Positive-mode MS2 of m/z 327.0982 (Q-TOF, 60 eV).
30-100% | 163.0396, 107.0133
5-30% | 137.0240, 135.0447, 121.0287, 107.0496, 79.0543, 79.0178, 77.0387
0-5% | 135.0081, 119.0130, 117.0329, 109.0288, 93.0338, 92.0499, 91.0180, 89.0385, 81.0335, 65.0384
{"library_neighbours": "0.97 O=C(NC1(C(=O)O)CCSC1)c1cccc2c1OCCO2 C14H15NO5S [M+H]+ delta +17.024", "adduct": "[M+H]+", "candidate_formulas": "C17H14N2O5 (+2.0 ppm), C9H16ClF5N4O (-7.2 ppm), C7H15ClF4N6O2 (+8.6 ppm), C11H19ClN2O7 (+8.7 ppm), C10H19N2O8P (+9.3 ppm); 77 CHNOPSFCl formulas within 10 ppm", "formula": "C17H14N2O5", "fragments": "163.0396 C9H7O3+; 107.0496 C7H7O+; 107.0133 C6H3O2+; 79.0543 C6H7+; 77.0387 C6H5+", "smiles": "Cn1c(=O)oc2cc(NC(=O)c3cccc4c3OCCO4)ccc21"}
